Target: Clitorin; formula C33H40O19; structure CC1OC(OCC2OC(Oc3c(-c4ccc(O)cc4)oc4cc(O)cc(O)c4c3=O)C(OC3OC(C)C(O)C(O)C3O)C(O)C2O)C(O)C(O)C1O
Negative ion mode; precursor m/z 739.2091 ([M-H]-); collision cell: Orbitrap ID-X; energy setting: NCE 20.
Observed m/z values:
- > 30 %: 89.0241, 284.0314, 285.0390, 739.2079
